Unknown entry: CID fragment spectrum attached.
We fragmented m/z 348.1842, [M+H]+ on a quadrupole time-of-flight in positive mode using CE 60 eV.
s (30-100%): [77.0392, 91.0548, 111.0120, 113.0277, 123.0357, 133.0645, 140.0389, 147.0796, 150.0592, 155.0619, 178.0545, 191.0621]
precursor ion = C17H23FN5O2+
formula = C17H22FN5O2
smiles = COCc1n[nH]c(C2CN(c3nc(OC)ccc3F)CC2C2CC2)n1
